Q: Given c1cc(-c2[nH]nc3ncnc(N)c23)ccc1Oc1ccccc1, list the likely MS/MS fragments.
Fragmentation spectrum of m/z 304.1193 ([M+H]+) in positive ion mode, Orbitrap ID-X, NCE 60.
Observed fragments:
mz,intensity
65.038,100
91.054,35
111.044,36
181.051,97
184.075,81
209.046,36
210.078,97
235.087,48
